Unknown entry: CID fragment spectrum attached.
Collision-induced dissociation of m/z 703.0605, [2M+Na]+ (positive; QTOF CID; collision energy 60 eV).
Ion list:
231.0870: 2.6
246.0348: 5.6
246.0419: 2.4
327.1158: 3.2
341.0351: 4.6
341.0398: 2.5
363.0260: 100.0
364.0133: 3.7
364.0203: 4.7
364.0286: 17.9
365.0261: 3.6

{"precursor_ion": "C28H26F2N4NaO6S4+", "formula": "C14H13FN2O3S2", "rdbe": "9", "groups": "amide, sulfonamide, benzene ring, thiophene, aryl fluoride", "smiles": "CNS(=O)(=O)c1ccc2c(c1)N(C(=O)c1sccc1F)CC2"}
